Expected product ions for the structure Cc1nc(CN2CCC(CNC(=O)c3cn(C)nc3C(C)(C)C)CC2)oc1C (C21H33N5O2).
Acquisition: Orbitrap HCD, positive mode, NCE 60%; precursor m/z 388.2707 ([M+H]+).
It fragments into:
98.0963=4 | 110.0599=6 | 112.1119=5 | 123.0552=4 | 147.0917=4 | 165.1023=100
